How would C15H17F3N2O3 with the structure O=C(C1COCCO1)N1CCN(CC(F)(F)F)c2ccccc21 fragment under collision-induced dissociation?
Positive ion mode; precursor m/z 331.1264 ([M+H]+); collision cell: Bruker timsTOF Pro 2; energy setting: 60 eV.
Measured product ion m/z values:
30-100%: 133.0765	134.0840	87.0442	147.0921
5-30%: 158.0839	119.0602	185.0708	145.0526	157.0769	132.0685	130.0651	117.0574	131.0606	106.0651	146.0839	253.0590
Collision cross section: 165.5
